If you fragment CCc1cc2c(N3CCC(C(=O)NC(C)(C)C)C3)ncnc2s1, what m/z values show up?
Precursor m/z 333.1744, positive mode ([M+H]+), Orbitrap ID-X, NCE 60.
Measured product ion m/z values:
[57.070, 22] [70.065, 6] [98.060, 21] [163.033, 15] [180.059, 7] [192.059, 18] [213.035, 4] [215.064, 9] [218.075, 5] [232.091, 32] [242.075, 39] [259.102, 10] [260.085, 100] [262.088, 6] [277.112, 72] [333.175, 6]
